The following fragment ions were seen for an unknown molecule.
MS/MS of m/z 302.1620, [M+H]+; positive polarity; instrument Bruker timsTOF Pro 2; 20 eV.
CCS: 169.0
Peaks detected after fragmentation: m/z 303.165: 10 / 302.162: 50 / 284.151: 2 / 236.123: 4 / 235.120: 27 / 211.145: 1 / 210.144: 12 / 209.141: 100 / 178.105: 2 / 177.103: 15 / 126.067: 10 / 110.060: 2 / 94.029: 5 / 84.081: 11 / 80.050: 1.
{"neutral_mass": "301.1539", "precursor_ion": "C15H20N5O2+", "diagnostic_ions": "84.081 = tetrahydropyridinium (piperidine type)", "formula": "C15H19N5O2", "smiles": "C(=O)(c1ccc[nH]1)N1CCC(Nc2nccc(OC)n2)CC1"}
